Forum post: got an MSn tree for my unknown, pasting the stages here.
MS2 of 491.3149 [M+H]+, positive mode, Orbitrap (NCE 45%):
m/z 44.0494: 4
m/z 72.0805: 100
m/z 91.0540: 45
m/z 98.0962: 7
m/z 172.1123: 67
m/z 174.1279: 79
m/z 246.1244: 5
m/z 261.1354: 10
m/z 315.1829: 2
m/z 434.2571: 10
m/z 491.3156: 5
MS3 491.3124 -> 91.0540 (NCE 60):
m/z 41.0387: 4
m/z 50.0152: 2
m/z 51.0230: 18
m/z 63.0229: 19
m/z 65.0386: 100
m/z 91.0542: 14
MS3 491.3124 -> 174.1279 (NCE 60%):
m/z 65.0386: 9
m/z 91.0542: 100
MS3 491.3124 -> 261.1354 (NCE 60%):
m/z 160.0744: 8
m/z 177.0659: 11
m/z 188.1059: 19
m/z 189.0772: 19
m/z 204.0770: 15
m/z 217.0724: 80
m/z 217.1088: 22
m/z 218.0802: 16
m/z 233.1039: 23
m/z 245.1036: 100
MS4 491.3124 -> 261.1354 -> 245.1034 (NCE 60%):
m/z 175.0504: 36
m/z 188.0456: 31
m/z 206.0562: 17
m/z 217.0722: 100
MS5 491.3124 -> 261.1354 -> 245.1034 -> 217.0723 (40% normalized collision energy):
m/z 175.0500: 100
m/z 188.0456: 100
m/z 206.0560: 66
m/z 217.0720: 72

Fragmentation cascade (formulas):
C28H39N6O2+ -(C21H32N6O2)-> C7H7+
C28H39N6O2+ -(C16H23N5O2)-> C12H16N+
C28H39N6O2+ -(C15H22N2)-> C13H17N4O2+ -(CH4)-> C12H13N4O2+ -(C2H4)-> C10H9N4O2+
1. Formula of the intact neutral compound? C28H38N6O2
2. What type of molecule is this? Piperidines / Benzylpiperidines
3. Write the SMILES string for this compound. COc1cc2nc(N3CCCN(C)CC3)nc(NC3CCN(Cc4ccccc4)CC3)c2cc1OC
